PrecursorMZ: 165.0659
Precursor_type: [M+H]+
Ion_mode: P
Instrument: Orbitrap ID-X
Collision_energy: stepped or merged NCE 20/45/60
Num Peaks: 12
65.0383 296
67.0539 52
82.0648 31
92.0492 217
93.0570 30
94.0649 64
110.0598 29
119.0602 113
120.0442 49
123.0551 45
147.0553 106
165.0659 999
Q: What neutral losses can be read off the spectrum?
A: H2O (water) to 147.0553, CH2O2 (formic acid (or H2O + CO)) to 119.0602
Q: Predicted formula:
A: C8H8N2O2
Q: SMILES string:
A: O=C(O)c1cncnc1C1CC1
